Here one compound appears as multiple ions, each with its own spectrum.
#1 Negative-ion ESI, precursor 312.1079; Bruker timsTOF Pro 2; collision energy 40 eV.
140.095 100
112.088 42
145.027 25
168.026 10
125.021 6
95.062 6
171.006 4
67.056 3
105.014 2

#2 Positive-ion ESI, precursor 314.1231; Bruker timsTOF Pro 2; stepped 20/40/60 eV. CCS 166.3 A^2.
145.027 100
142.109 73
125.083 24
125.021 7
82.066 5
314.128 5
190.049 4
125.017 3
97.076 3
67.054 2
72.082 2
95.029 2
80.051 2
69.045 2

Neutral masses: 313.1152 from 312.1079 as [M-H]-; 313.1158 from 314.1231 as [M+H]+.
formula: C13H14F3N5O
fragments: from the [M-H]- precursor, 171.006 C8H2F3O-; 168.026 C8H4F2NO-; 145.027 C7H4F3-; 140.095 C5H10N5-; 125.021 C7H3F2-
smiles: CCCC(NC(=O)Cc1cc(F)c(F)cc1F)c1nnn[nH]1
